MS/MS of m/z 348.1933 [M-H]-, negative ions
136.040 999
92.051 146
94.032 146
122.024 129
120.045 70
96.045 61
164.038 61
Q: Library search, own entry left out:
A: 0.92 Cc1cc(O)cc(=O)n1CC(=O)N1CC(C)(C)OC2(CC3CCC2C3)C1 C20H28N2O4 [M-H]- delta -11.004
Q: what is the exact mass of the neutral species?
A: 349.2002
Q: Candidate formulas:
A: C18H27N3O4 (+1.2 ppm), C11H24FN9O3 (+5.6 ppm), C18H28ClN5 (-7.9 ppm), C21H29ClFN (+9.5 ppm); 28 CHNOPSFCl formulas within 10 ppm
Q: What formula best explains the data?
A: C18H27N3O4
Q: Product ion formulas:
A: 136.040 C7H6NO2-, 94.032 C5H4NO-, 92.051 C6H6N-
Q: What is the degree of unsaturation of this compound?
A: 7
Q: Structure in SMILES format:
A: C1CN(CC2CCCN(C(=O)Cn3c(C)cc(O)cc3=O)C2)CCO1
Q: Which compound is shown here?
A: 4-hydroxy-6-methyl-1-{2-[(3R)-3-[(morpholin-4-yl)methyl]piperidin-1-yl]-2-oxoethyl}-1,2-dihydropyridin-2-one
Q: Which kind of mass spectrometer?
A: Bruker timsTOF Pro 2
Q: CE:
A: 60 eV
Q: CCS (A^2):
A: 181.3
